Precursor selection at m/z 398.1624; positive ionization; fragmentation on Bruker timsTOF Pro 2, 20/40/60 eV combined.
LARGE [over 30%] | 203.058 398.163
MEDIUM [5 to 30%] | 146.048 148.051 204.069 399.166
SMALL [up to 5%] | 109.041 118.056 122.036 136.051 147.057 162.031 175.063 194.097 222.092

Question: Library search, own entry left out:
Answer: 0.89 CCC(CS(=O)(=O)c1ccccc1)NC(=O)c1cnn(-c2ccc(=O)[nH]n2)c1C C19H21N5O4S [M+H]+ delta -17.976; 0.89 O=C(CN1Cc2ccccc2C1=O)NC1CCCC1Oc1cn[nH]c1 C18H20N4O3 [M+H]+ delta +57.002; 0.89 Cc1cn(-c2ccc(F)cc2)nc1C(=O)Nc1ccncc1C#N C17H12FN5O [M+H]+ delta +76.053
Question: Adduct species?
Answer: [M+H]+
Question: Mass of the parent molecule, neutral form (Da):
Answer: 397.1539
Question: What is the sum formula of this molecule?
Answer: C23H19N5O2
Question: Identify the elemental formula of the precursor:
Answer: C23H20N5O2+
Question: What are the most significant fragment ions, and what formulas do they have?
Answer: 222.092 C15H12NO+, 203.058 C9H7N4O2+
Question: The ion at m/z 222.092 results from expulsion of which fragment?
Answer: C8H8N4O
Question: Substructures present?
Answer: amide; benzene ring; pyrazole
Question: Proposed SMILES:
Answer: Cc1c(C(=O)N2CC(c3ccccc3)c3ccccc32)cnn1-c1ccc(=O)[nH]n1
